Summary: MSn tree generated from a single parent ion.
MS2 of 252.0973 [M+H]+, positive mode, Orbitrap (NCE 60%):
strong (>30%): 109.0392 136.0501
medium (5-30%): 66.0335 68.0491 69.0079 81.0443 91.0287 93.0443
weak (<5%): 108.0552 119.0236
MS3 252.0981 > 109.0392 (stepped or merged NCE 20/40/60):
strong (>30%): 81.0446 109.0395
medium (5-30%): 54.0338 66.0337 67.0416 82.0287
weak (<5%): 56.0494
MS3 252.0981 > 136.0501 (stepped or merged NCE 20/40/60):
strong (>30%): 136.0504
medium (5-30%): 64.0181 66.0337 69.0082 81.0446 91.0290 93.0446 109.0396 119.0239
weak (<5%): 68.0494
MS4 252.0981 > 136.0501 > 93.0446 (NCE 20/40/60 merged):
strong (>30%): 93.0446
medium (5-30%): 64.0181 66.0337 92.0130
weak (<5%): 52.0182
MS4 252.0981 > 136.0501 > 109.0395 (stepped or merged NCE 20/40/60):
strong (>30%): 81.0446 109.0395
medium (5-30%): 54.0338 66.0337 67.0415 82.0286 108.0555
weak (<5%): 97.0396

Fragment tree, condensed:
C11H14N3O4+ -(C5H8O3)-> C6H6N3O+ -(CHNO)-> C5H5N2+
C11H14N3O4+ -(C5H8O3)-> C6H6N3O+ -(CHN)-> C5H5N2O+
What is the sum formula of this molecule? C11H13N3O4
Please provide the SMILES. C#Cc1cn(C2CC(O)C(CO)O2)c(=O)nc1N
Identity: 5-Ethynyl-2'-deoxycytidine
